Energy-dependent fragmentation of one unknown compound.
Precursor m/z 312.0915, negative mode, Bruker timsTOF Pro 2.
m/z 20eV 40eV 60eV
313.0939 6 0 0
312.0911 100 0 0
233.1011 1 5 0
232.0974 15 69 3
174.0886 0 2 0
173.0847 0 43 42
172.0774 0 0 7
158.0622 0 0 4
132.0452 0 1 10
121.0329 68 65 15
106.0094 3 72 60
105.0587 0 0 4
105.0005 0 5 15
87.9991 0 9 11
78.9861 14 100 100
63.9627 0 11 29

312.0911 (C14H18NO5S-) rules the low-energy spectrum, and 78.9861 (CH3O2S-) rules the high-energy one.
Question: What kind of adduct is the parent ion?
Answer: [M-H]-
Question: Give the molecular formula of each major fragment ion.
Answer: 232.0974 C13H14NO3-, 173.0847 C11H11NO-, 121.0329 C4H9O2S-, 106.0094 C3H6O2S-, 105.0005 C3H5O2S-, 87.9991 C3H4OS-, 78.9861 CH3O2S-, 63.9627 O2S-
Question: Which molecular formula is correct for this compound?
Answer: C14H19NO5S
Question: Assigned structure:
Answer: COC(=O)c1ccc(NC(=O)C(C)(C)S(C)(=O)=O)cc1C
